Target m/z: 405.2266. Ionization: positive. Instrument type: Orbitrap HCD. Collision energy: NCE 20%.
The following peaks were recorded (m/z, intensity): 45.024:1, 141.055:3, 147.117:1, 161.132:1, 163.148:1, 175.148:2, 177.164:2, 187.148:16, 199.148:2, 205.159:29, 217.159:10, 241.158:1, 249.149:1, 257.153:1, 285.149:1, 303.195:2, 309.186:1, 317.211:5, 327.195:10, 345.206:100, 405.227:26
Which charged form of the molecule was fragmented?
[M+H]+
Neutral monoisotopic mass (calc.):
404.2199
Which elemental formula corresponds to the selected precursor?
C23H33O6+
Can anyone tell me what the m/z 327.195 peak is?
C21H27O3+
Predicted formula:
C23H32O6
What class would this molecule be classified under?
Naphthopyrans
Output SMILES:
CC(=O)OC1CC(=O)C2(C)C3CC4=C(OC(C)CC4=O)OC3(C)CCC2C1(C)C
